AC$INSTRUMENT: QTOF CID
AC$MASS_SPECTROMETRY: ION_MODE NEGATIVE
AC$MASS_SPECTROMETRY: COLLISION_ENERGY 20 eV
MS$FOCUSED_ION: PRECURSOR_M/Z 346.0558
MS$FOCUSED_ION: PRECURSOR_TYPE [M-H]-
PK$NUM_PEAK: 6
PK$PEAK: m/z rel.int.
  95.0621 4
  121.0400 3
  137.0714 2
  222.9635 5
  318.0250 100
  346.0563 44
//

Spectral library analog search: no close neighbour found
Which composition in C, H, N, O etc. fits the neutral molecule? C16H18BrN3O
Annotate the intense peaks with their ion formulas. 318.0250 C14H13BrN3O-; 222.9635 C9H6BrNO-; 95.0621 C5H7N2-
What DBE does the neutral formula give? 9
Canonical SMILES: Cc1cc(CC(=O)NC2(c3ccc(Br)cc3)CCC2)n[nH]1
